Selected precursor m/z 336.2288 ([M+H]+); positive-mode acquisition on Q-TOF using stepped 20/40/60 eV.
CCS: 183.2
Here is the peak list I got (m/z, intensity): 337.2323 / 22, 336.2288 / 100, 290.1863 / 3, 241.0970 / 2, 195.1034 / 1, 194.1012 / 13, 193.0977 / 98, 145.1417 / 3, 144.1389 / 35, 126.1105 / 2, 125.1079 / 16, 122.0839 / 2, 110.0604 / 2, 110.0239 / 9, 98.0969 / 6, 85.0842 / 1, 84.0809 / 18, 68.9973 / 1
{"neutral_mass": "335.2209", "candidate_formulas": "C18H29N3O3 (+1.9 ppm), C16H31F2N3S (+2.5 ppm), C12H30N7O2P (+5.0 ppm); 16 CHNOPSFCl formulas within 10 ppm", "formula": "C18H29N3O3", "fragments": "290.1863 C16H24N3O2+; 193.0977 C10H13N2O2+; 144.1389 C8H18NO+; 125.1079 C7H13N2+; 98.0969 C6H12N+; 84.0809 C5H10N+", "groups": "amide; piperidine; pyrimidine", "smiles": "CCOCC1CCCN(C(=O)c2c(C)nc(C(C)(C)C)[nH]c2=O)C1", "name": "2-tert-butyl-5-[3-(ethoxymethyl)piperidine-1-carbonyl]-6-methyl-3,4-dihydropyrimidin-4-one"}
